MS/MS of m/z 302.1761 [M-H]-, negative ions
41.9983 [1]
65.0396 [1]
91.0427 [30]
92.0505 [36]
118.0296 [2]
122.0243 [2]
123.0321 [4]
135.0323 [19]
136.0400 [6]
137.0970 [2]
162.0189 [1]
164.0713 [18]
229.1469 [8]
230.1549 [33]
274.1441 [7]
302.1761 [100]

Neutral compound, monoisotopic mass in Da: 303.1834
Formula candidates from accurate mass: C18H25NO3 (-0.2 ppm), C16H27F2NS (+0.5 ppm), C8H23F2N7O3 (+1.1 ppm), C11H25N7OS (-2.5 ppm), C13H25F4NO2 (+4.1 ppm); 9 CHNOPSFCl formulas within 5 ppm
Give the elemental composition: C18H25NO3
Precursor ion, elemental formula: C18H24NO3-
Major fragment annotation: 274.1441 C16H20NO3-, 230.1549 C15H20NO-, 229.1469 C15H19NO-, 164.0713 C9H10NO2-, 136.0400 C7H6NO2-, 135.0323 C7H5NO2-, 92.0505 C6H6N-, 91.0427 C6H5N-
What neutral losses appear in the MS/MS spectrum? C2H4 (ethylene) to 274.1441
Propose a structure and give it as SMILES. C(CC1CCCCC1)C(=O)Nc1ccc(C(=O)OCC)cc1
Molecule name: ethyl 4-[(3-cyclohexylpropanoyl)amino]benzoate
MS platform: Orbitrap ID-X, MSn scans merged into one pseudo-MS2
CE: merged NCE 20/40/60
